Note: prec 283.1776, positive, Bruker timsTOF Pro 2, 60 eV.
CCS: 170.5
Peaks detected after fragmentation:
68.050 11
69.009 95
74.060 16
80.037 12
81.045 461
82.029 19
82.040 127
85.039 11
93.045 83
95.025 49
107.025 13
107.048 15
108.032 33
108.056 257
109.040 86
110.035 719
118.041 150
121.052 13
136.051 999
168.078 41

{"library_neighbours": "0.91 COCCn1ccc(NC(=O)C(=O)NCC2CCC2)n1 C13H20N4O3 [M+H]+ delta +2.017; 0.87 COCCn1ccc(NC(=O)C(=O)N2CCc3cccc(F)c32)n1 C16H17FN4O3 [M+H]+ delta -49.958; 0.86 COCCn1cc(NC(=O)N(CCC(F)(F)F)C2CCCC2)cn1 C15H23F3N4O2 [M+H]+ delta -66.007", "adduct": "[M+H]+", "neutral_mass": "282.1692", "candidate_formulas": "C13H22N4O3 (+4.0 ppm), C12H26O7 (+8.8 ppm), C8H20F2N8O (-8.8 ppm); 11 CHNOPSFCl formulas within 10 ppm", "formula": "C13H22N4O3", "fragments": "136.051 C6H6N3O+, 110.035 C4H4N3O+, 81.045 C4H5N2+", "groups": "methoxy; urea; pyrazole", "smiles": "COCCn1ccc(NC(=O)N2CC(OC(C)C)C2)n1"}
